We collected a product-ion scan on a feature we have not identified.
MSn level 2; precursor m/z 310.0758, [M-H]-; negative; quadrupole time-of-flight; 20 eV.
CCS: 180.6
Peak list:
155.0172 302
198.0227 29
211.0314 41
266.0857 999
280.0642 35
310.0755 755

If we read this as [M-H]-, the neutral should be 310.0758 + 1.0073 = 311.0831 Da.
Candidate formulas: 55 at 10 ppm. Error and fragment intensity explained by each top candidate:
C12H11F2N5O3 +0.3 ppm, 93%
C14H17NO5S +1.1 ppm, 100%
C12H19F2NO2S2 +1.8 ppm, 97%
Most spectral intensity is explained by C14H17NO5S; it sits at +1.1 ppm with RDBE 7.
Subformula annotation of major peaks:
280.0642 C13H14NO4S-, loss of formaldehyde (CH2O)
266.0857 C13H16NO3S-, loss of carbon dioxide (CO2)
211.0314 C9H9NO3S-, loss of C5H7O2
155.0172 C7H7O2S-, loss of C7H9NO3
Substructures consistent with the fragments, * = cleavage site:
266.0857 *C1(C)CCN(C(=O)c2ccc(S(C)(=O)=O)cc2)C1
155.0172 *c1ccc(S(C)(=O)=O)cc1
What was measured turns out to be c1cc(S(C)(=O)=O)ccc1C(=O)N1CCC(C)(C(=O)O)C1, i.e. C14H17NO5S.
